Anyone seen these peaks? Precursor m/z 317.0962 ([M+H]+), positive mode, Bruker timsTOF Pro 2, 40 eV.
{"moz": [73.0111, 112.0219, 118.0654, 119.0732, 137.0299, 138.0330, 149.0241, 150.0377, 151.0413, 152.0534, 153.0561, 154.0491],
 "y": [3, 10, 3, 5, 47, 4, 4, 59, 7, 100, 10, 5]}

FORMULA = C16H16N2O3S
NAME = 4-{[cyclopropyl(5-methyl-1,3-thiazol-2-yl)methyl]carbamoyl}benzoic acid
SMILES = c1cc(C(=O)NC(c2ncc(C)s2)C2CC2)ccc1C(=O)O
